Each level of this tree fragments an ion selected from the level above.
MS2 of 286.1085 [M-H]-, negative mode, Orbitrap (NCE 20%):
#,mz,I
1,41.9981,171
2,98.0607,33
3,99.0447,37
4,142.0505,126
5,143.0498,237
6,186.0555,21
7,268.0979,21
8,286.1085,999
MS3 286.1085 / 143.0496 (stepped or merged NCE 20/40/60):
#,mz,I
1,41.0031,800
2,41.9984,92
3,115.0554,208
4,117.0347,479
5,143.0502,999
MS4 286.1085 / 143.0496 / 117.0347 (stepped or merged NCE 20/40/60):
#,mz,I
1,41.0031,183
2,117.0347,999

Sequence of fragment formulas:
C16H16NO4-, minus C6H9NO3 gives C10H7O-, minus C2H2 gives C8H5O-
{"formula": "C16H17NO4", "smiles": "O=C(O)CCCCNC(=O)c1occc1-c1ccccc1"}
